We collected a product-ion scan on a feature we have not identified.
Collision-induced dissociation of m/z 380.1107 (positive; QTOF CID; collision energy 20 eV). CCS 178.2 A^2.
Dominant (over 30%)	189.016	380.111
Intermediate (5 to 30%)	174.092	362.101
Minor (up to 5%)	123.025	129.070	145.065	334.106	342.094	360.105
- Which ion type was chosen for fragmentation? [M+H]+
- Assigned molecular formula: C19H16F3NO4
- Identify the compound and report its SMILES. O=C(O)C1CN(C(=O)c2ccccc2OC(F)(F)F)CC1c1ccccc1
